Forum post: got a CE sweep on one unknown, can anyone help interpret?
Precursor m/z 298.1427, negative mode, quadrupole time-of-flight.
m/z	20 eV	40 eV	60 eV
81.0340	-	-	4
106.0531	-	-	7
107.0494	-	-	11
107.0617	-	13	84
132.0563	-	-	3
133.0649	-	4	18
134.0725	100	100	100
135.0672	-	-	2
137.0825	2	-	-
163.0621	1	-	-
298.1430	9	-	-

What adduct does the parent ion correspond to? [M-H]-
List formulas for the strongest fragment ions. 134.0725 C7H8N3-, 107.0617 C6H7N2-
Composition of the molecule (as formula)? C14H17N7O
What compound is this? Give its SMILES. O=C(Nc1cnc(C2CC2)nc1)NC1CCc2ncnn2C1
